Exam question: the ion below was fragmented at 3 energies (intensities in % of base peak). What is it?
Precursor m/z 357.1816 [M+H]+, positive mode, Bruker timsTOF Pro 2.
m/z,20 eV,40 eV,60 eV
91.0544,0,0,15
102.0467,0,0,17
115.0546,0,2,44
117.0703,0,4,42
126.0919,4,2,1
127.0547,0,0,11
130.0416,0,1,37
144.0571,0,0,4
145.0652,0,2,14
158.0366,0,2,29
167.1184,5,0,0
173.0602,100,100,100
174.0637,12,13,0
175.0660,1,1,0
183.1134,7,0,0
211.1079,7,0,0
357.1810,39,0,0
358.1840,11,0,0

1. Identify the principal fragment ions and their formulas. 173.0602 C11H9O2+, 158.0366 C10H6O2+, 145.0652 C10H9O+, 130.0416 C9H6O+, 127.0547 C10H7+, 117.0703 C9H9+, 115.0546 C9H7+, 102.0467 C8H6+
2. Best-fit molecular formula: C20H24N2O4
3. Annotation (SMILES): CCc1oc2ccccc2c1C(=O)N1CC2COCCC2(C(=O)NC)C1
4. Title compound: (3aR,7aR)-2-(2-ethyl-1-benzofuran-3-carbonyl)-N-methyl-octahydropyrano[3,4-c]pyrrole-7a-carboxamide
